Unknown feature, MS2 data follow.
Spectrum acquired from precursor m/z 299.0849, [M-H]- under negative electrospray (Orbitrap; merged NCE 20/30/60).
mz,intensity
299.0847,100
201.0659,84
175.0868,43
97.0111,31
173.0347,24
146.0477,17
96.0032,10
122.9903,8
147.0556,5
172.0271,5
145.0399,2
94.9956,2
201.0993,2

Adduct [M-H]- -> M = 299.0849 + 1.0073 = 300.0922 Da
Filtering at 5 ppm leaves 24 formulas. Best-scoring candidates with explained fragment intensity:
C16H16N2O2S -3.6 ppm, 99%
C7H18FN6O2PS -3.9 ppm, 99%
C8H18ClFN6OS -4.5 ppm, 93%
Tie-break: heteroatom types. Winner C16H16N2O2S (-3.6 ppm, RDBE 10); runner-up C7H18FN6O2PS needs more element kinds.
Product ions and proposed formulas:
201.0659 C11H9N2O2-, loss of C5H6S
175.0868 C10H11N2O-, loss of C6H4OS
173.0347 C9H5N2O2-, loss of C7H10S
172.0271 C9H4N2O2-, loss of C7H11S
147.0556 C8H7N2O-, loss of C8H8OS
146.0477 C8H6N2O-, loss of C8H9OS
122.9903 C6H3OS-, loss of C10H12N2O
97.0111 C5H5S-, loss of C11H10N2O2
96.0032 C5H4S-, loss of C11H11N2O2
Substructures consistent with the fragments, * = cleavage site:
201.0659 *C(=O)Nc1ccc2c(c1)CC(=O)N2CC
175.0868 *Nc1ccc2c(c1)CC(=O)N2CC
173.0347 *C(=O)Nc1ccc2c(c1)CC(=O)N2*
172.0271 *C(=O)Nc1ccc2c(c1)CC(=O)N2*
The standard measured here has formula C16H16N2O2S and structure CCN1C(=O)Cc2cc(NC(=O)Cc3cccs3)ccc21.
